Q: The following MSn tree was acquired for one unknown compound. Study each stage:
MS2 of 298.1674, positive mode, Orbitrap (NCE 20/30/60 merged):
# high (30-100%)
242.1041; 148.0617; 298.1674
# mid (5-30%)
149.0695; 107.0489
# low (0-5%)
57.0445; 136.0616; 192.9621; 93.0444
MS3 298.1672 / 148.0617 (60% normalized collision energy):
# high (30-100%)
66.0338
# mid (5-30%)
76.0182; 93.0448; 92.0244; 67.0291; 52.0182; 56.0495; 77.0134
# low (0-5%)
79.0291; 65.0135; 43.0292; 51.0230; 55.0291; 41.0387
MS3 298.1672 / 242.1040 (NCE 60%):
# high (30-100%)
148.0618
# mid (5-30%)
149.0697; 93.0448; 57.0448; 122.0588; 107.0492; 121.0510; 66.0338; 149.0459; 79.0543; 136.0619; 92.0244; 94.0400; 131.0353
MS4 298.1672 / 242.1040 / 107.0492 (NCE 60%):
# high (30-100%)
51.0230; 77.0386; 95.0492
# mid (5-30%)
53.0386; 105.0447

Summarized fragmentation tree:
C16H20N5O+, minus C10H14O gives C6H6N5+
C16H20N5O+, minus C4H8 gives C12H12N5O+, minus C5H5N5 gives C7H7O+
Question: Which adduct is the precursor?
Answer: [M+H]+
Question: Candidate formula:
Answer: C16H19N5O
Question: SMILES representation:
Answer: CC(C)(C)n1nc(Cc2ccccc2O)c2c(N)ncnc21
Question: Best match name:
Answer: 2OH-BNPP1
